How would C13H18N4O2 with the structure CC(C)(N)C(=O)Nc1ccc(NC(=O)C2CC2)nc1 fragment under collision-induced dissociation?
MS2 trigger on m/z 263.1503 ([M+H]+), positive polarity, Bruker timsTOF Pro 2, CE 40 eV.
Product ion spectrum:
(93.0454 21); (133.0763 52);
(150.1029 93); (160.0875 29);
(161.0714 65); (178.0979 100);
(200.1187 74); (218.1295 30)
Ion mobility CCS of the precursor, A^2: 166.2
